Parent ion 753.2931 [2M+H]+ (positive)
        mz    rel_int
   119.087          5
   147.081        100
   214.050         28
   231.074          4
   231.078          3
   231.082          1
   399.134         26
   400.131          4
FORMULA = C22H20N2O4
SMILES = O=C(Nc1cccc(C(=O)NC2CCOc3c(C)cccc32)c1)c1ccco1
INSTRUMENT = Bruker timsTOF Pro 2
COLLISION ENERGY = 60 eV
CCS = 282.2
